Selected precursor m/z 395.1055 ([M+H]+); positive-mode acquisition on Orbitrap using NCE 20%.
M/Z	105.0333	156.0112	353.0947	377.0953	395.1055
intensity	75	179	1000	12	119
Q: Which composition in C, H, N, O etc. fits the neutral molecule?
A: C21H18N2O4S
Q: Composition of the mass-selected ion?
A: C21H19N2O4S+
Q: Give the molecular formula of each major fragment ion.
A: 353.0947 C19H17N2O3S+; 156.0112 C6H6NO2S+; 105.0333 C7H5O+
Q: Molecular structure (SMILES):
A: CC(=O)Nc1ccc(S(=O)(=O)Nc2ccc(C(=O)c3ccccc3)cc2)cc1
